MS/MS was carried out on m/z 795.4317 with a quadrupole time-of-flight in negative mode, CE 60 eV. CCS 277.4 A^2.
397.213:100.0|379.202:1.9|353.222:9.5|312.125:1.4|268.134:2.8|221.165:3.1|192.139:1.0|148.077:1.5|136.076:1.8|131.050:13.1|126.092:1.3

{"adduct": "[2M-H]-", "formula": "C23H30N2O4", "fragments": "397.213 C23H29N2O4-, 353.222 C22H29N2O2-, 221.165 C13H21N2O-, 131.050 C9H7O-", "groups": "carboxylic acid; amide; benzene ring; piperidine", "smiles": "O=C(O)c1ccccc1CCC(=O)N1CCC2(CC1)CC2C(=O)N1CCCCC1"}
